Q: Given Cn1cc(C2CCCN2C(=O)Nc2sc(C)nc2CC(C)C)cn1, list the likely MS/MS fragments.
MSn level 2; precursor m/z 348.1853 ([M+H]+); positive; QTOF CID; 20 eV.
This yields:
<masses>135.0925 152.1189 197.0752 348.1861</masses>
<heights>0.06 0.41 0.82 1.00</heights>
<label>"C8H11N2+" "C8H14N3+" "C9H13N2OS+" "C17H26N5OS+"</label>
